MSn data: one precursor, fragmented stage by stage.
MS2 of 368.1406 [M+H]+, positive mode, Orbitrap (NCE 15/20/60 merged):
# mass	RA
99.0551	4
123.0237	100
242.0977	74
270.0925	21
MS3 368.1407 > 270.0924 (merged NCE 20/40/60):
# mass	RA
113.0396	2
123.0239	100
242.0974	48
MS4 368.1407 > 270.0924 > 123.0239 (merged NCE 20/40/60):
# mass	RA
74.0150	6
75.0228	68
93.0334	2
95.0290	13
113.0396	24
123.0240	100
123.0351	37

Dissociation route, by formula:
C20H19FN3O3+ -(C4H6N2O)-> C16H13FNO2+ -(C9H9NO)-> C7H4FO+
Question: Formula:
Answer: C20H18FN3O3
Question: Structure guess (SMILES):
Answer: Cc1cc(NC(=O)C(Cc2ccccc2)NC(=O)c2ccccc2F)no1
